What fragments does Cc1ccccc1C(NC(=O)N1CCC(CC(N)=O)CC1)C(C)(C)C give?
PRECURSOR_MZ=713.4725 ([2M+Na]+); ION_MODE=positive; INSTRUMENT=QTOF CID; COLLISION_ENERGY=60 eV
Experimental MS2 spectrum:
strong (>30%): 368.2319 [C20H31N3NaO2+]
medium (5-30%): 165.1027
CCS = 263.5
